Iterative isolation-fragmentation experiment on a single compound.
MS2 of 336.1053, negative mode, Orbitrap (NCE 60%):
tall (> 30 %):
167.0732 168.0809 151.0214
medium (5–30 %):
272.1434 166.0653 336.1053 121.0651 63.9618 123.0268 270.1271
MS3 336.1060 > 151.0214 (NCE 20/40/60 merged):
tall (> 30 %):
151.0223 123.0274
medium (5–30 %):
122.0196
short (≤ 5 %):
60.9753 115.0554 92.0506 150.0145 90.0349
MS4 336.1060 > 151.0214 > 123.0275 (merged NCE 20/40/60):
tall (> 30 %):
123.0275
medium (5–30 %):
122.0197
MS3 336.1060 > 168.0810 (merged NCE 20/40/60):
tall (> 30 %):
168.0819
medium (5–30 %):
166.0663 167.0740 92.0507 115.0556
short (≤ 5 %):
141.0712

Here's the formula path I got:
C20H18NO2S- -(C12H11NO)-> C8H7OS- -(CO)-> C7H7S-
C20H18NO2S- -(C8H8O2S)-> C12H10N-
Q: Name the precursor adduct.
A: [M-H]-
Q: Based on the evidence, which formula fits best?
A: C20H19NO2S
Q: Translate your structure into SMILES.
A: Cc1ccc(S(=O)(=O)Nc2ccc(-c3ccccc3)cc2)c(C)c1
Q: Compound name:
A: N-[1,1'-biphenyl]-4-yl-2,4-dimethylbenzenesulfonamide
